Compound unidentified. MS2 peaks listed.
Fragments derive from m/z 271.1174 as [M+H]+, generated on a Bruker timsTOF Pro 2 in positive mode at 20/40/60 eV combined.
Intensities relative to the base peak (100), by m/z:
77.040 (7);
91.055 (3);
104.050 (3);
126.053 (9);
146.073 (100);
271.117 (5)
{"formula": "C12H13F3N4", "smiles": "FC(F)(F)CCNCc1nncn1-c1ccccc1"}
